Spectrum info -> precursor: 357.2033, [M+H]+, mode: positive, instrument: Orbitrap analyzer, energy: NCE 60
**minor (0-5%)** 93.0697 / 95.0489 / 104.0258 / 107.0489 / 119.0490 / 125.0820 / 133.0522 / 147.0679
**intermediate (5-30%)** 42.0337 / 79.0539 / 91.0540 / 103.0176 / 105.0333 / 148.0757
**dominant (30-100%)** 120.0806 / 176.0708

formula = C18H24N6O2
name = 4-[4-(5-imino-1-methyl-2,5-dihydro-1H-1,2,4-triazol-3-yl)piperidine-1-carbonyl]-N,N-dimethylbenzamide
smiles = CN(C)C(=O)c1ccc(C(=O)N2CCC(c3nc(N)n(C)n3)CC2)cc1
